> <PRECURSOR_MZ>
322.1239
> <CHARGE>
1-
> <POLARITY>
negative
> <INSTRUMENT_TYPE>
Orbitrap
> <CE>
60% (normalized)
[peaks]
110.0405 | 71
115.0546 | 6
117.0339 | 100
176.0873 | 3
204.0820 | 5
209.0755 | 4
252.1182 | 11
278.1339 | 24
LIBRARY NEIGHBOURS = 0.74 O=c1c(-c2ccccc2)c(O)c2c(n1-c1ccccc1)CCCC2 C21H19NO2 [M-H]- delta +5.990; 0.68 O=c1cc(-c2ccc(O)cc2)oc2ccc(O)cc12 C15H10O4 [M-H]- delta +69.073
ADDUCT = [M-H]-
FORMULA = C20H18FNO2
GROUPS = benzene ring, pyridine, aryl fluoride
SMILES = CC(C)c1cc(O)c(-c2ccccc2)c(=O)n1-c1ccc(F)cc1
